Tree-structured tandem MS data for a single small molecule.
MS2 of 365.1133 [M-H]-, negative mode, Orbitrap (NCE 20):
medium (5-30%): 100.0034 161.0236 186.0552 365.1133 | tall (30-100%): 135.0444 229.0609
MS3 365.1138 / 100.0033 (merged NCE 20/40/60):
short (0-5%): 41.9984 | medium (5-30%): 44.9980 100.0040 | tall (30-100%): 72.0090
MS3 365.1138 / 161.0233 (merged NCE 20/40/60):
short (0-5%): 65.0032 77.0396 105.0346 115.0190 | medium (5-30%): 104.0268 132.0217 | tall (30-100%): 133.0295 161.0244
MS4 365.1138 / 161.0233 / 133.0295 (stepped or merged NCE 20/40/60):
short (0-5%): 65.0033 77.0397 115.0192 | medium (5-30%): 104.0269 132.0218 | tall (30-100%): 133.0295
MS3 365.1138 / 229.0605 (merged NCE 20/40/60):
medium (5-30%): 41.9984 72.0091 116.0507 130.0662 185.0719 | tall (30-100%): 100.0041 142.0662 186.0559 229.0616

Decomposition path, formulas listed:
C20H17N2O5-, minus C17H15NO2 gives C3H2NO3-
C20H17N2O5-, minus C11H12N2O2 gives C9H5O3-, minus CO gives C8H5O2-
C20H17N2O5-, minus C8H8O2 gives C12H9N2O3-
Q: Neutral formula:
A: C20H18N2O5
Q: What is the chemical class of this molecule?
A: Organic acids and derivatives > Carboxylic acids and derivatives
Q: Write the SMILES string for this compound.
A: O=C(C=Cc1ccc(O)c(O)c1)NC(Cc1c[nH]c2ccccc12)C(=O)O
Q: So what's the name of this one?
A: N-Caffeoyltryptophan
Q: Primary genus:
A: Coffea
